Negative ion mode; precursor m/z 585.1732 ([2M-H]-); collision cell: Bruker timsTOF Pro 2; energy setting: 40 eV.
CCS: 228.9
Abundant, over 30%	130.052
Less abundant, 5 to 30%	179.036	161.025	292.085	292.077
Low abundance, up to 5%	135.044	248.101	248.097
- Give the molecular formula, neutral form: C14H15NO6
- Which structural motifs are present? carboxylic acid, amide, benzene ring, morpholine
- Elucidated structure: O=C(O)C1COCCN1C(=O)Cc1ccc2c(c1)OCO2
